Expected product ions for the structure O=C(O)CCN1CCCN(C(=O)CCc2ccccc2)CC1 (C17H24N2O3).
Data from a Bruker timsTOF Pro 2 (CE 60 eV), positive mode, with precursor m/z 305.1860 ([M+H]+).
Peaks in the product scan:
mz,intensity,formula
70.066,59,C4H8N+
77.040,208,C6H5+
79.055,258,C6H7+
82.065,30,C5H8N+
84.081,70,C5H10N+
88.077,50,C4H10NO+
91.055,612,C7H7+
103.055,200,C8H7+
105.071,999,C8H9+
113.108,137,C6H13N2+
116.071,41,C5H10NO2+
202.124,42,C13H16NO+
Ion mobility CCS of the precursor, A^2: 168.1
